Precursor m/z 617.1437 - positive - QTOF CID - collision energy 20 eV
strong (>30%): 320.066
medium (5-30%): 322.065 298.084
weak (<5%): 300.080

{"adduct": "[2M+Na]+", "neutral_mass": "297.0768", "formula": "C14H16ClNO4"}
